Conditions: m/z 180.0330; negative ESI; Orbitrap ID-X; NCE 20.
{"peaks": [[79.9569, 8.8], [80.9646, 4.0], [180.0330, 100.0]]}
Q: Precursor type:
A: [M-H]-
Q: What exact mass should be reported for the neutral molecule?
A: 181.0409
Q: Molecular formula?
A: C5H11NO4S
Q: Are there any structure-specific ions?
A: 79.9569 = SO3 radical anion
Q: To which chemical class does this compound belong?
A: Organic sulfonic acids and derivatives / Organosulfonic acids and derivatives
Q: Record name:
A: Acamprosate
Q: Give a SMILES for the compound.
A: CC(=O)NCCCS(=O)(=O)O
